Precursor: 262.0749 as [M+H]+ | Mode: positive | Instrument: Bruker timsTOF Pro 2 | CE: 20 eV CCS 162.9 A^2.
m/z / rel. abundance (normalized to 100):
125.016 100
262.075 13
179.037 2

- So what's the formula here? C13H12ClN3O
- Structure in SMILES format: CCc1nc(C#N)c(NCc2ccccc2Cl)o1
- What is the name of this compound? 5-{[(2-chlorophenyl)methyl]amino}-2-ethyl-1,3-oxazole-4-carbonitrile
